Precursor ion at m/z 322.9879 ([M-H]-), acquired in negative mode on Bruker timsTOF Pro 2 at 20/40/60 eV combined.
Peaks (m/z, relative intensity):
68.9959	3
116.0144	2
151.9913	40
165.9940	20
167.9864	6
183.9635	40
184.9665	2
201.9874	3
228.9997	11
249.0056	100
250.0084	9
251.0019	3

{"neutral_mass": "323.9947", "precursor_ion": "C11H7ClF3N2O2S-", "formula": "C11H8ClF3N2O2S", "rdbe": "7", "groups": "amide; thioether; benzene ring; trifluoromethyl; aryl chloride", "smiles": "O=C(CSc1nc2cc(Cl)ccc2o1)NCC(F)(F)F"}
